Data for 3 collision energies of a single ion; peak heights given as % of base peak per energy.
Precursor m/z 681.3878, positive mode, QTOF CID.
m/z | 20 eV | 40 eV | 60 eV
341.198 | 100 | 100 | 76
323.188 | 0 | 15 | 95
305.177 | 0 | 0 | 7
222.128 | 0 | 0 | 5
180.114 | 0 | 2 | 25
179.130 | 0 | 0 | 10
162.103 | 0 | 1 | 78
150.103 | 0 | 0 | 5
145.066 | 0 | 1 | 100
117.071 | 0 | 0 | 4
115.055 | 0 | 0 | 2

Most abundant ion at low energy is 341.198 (C19H25N4O2+); at high energy it is 145.066 (C10H9O+).
Adduct: [2M+H]+
Formula: C19H24N4O2
Smiles: Cn1cnnc1C1CC(O)C(CNC(=O)c2cccc(C3CC3)c2)C1
Name: 3-cyclopropyl-N-{[(1R,2R,4S)-2-hydroxy-4-(4-methyl-4H-1,2,4-triazol-3-yl)cyclopentyl]methyl}benzamide
